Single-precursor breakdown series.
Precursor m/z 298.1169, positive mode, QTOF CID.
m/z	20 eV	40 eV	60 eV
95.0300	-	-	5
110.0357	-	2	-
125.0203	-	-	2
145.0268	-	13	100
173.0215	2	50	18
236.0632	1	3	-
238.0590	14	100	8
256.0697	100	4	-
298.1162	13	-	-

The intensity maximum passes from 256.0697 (C11H9F3N3O+) at low energy to 145.0268 (C7H4F3+) at high energy.
Question: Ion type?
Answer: [M+H]+
Question: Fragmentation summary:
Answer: 256.0697 C11H9F3N3O+; 238.0590 C11H7F3N3+; 173.0215 C8H4F3O+; 145.0268 C7H4F3+
Question: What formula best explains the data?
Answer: C14H14F3N3O
Question: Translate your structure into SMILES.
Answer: CC(C)n1nccc1NC(=O)c1cccc(C(F)(F)F)c1
